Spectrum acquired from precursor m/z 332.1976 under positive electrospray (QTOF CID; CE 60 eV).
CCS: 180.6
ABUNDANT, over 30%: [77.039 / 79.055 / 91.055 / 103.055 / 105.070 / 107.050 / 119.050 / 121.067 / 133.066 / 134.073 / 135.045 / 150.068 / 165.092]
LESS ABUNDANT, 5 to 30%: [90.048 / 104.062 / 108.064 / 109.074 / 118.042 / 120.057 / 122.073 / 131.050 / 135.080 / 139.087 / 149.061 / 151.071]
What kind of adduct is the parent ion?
[M+H]+
Q: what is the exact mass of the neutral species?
331.1896
What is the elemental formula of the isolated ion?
C18H26N3O3+
Determine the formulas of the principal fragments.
165.092 C10H13O2+, 150.068 C7H8N3O+, 135.045 C8H7O2+, 134.073 C7H8N3+, 121.067 C8H9O+, 119.050 C8H7O+, 105.070 C8H9+, 103.055 C8H7+
m/z 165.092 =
C10H13O2+
For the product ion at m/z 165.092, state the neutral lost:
C8H13N3O
Which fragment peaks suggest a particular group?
91.055 = benzyl/tropylium, 77.039 = phenyl
Proposed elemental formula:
C18H25N3O3
Unsaturation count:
8
Present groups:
methoxy, secondary amine, benzene ring, imidazole
Assigned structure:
COc1ccc(C(C)NCC2CCOC2c2ncc[nH]2)cc1OC
